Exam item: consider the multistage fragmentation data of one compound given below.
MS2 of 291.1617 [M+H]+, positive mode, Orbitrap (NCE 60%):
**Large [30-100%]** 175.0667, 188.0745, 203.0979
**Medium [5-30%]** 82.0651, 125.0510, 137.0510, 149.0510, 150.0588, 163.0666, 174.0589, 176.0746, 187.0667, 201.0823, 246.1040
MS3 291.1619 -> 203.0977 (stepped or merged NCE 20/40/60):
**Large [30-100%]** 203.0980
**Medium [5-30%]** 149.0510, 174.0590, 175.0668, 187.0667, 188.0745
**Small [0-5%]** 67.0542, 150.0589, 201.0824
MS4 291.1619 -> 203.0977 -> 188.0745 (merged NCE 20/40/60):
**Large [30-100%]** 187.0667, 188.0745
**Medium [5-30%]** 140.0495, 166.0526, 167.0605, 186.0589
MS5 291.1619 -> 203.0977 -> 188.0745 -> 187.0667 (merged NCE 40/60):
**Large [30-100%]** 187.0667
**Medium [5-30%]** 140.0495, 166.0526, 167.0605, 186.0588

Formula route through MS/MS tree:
C15H20FN4O+ -(C3H8N2O)-> C12H12FN2+ -(CH3)-> C11H9FN2+ -(H)-> C11H8FN2+
Question: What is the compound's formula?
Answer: C15H19FN4O
Question: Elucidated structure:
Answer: CCNC(=O)N1CCC(c2nc3c(F)cccc3[nH]2)CC1
